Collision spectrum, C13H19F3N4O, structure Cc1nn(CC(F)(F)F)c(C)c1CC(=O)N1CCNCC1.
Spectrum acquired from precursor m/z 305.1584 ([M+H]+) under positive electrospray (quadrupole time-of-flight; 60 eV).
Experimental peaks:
Minor, below 5%	68.0495 80.0497 87.0920 94.0657 108.0689 110.0216 121.0766 150.0527 171.0728
Moderate, 5-30%	82.0654 83.0107 122.0841
Major, above 30% of base peak	124.0374 191.0797
